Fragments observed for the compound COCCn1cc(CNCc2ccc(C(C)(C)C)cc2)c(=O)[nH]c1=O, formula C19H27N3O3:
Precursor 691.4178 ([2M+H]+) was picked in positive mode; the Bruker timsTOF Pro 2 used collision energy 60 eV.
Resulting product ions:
strong (>30%): 183.0773 [C8H11N2O3+] 147.1186 [C11H15+]
medium (5-30%): 184.0740 153.0666 [C7H9N2O2+]
weak (<5%): 105.0691 140.0726
CCS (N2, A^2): 263.5
